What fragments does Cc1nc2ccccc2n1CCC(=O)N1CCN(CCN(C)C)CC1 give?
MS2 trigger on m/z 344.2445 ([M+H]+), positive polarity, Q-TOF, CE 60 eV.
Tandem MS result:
Intense (30-100%): [72.081, 113.107, 145.077]
Moderate (5-30%): [70.065, 84.081, 96.081, 124.076, 133.077]
